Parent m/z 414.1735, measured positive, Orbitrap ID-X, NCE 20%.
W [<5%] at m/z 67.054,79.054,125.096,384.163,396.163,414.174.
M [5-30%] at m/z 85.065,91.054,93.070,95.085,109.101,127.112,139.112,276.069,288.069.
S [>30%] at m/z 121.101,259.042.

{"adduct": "[M+H]+", "formula": "C23H27NO4S", "fragments": "288.069 C15H14NO3S+; 259.042 C14H11O3S+; 121.101 C9H13+; 109.101 C8H13+; 93.070 C7H9+", "smiles": "CC1(CNC(=O)c2cccc(S(=O)(=O)Cc3ccccc3)c2)CCOC1C1CC1"}
